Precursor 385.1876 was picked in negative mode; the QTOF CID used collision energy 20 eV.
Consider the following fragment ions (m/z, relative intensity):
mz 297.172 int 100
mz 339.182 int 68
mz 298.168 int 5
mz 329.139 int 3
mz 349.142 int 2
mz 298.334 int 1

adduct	[M+CH3COO]-
neutral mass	326.1743
candidate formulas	C18H22N4O2 (-1.6 ppm), C9H24FN8O2P (-2.0 ppm), C17H26O6 (+2.5 ppm), C16H27N2O3P (-6.7 ppm), C10H27ClN8S (-9.3 ppm); 31 CHNOPSFCl formulas within 10 ppm
formula	C18H22N4O2
groups	urea; benzene ring; morpholine; pyrazole
smiles	c1cccc(-c2nn(C)cc2NC(=O)N2CCOC3(CCC3)C2)c1
name	N-(1-methyl-3-phenyl-1H-pyrazol-4-yl)-5-oxa-8-azaspiro[3.5]nonane-8-carboxamide
